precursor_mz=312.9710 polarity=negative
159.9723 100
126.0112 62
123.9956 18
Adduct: [M-H]-
Formula: C13H9Cl3N2O
Class: Benzenoids > Benzene and substituted derivatives > Halobenzenes
Smiles: c1cc(NC(=O)Nc2ccc(Cl)c(Cl)c2)ccc1Cl
Name: Triclocarban
Instrument: Orbitrap ID-X
Collision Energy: NCE 60%
